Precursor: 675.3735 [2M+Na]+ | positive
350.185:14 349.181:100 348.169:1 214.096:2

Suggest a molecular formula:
C16H24F2N4O
In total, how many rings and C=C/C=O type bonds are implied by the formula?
6
Instrument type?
Bruker timsTOF Pro 2
Collision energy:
40 eV
Collision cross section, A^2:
250.4
